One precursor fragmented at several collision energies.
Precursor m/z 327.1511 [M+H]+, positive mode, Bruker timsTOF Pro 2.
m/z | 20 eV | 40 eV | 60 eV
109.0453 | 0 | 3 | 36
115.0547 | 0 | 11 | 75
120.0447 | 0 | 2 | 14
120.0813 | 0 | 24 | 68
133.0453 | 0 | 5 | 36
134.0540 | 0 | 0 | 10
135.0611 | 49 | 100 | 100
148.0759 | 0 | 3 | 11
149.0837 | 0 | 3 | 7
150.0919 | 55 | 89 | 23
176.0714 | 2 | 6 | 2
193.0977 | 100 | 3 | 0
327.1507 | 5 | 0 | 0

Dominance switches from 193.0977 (C10H13N2O2+) to 135.0611 (C9H8F+) across the collision energy range.
1. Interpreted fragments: 193.0977 C10H13N2O2+; 148.0759 C9H10NO+; 135.0611 C9H8F+; 134.0540 C9H7F+; 133.0453 C9H6F+; 120.0813 C8H10N+; 120.0447 C7H6NO+; 115.0547 C9H7+
2. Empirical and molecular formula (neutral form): C19H19FN2O2
3. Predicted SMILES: CN1CCOc2ccc(C(=O)NC3CCc4cc(F)ccc43)cc21
